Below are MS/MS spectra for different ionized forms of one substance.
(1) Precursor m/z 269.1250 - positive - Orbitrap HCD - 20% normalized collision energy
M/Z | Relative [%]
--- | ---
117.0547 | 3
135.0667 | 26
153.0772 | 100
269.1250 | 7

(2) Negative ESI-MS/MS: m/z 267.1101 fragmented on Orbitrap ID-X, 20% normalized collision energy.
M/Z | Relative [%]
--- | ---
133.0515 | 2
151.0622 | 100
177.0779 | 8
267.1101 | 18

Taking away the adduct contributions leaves 268.1177 from 269.1250 as [M+H]+, 268.1174 from 267.1101 as [M-H]-.
FORMULA	C11H16N4O4
FRAGMENTS	from the [M-H]- precursor, 177.0779 C8H9N4O-, 151.0622 C6H7N4O-
CLASS	Organoheterocyclic compounds > Imidazodiazepines
SMILES	OCC1OC(n2cnc3c2NC=NCC3O)CC1O
NAME	pentostatin
